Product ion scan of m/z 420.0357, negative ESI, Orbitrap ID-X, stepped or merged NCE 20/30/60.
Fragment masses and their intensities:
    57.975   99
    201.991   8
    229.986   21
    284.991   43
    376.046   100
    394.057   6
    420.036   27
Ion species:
[M-H]-
Provide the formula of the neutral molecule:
C22H15NO4S2
Putative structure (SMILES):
O=C(O)c1ccc(-c2ccc(C=C3SC(=S)N(Cc4ccccc4)C3=O)o2)cc1
Identify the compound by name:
Leukadherin-1
